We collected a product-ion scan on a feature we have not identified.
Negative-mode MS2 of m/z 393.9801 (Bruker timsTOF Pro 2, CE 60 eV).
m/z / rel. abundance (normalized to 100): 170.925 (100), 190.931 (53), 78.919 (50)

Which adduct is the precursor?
[M-H]-
Monoisotopic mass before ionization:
394.9881
Best-matching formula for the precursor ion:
C16H8BrF3N3O-
Major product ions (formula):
190.931 C6H2BrF2-, 170.925 C6HBrF-, 78.919 Br-
Peak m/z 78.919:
Br-
What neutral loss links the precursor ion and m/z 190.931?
C10H6FN3O
List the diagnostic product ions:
78.919 = bromide
Elemental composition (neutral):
C16H9BrF3N3O
Total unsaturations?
12
Which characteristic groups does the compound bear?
amide; benzene ring; pyrazole; aryl fluoride; aryl bromide
Proposed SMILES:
O=C(Nc1ccnn1-c1cccc(F)c1)c1c(F)cc(Br)cc1F
